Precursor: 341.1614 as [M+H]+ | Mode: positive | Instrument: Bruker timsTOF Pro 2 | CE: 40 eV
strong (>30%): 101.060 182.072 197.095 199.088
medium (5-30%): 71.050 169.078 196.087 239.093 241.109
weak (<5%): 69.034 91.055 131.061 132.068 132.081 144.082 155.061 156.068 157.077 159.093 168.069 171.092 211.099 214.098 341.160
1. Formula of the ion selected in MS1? C18H21N4O3+
2. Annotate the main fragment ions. 241.109 C13H13N4O+, 239.093 C13H11N4O+, 169.078 C11H9N2+, 156.068 C10H8N2+, 101.060 C5H9O2+, 71.050 C4H7O+
3. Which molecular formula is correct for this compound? C18H20N4O3
4. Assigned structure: COC1(c2nnc(-c3cnn(-c4ccccc4C)c3C)o2)CCOC1
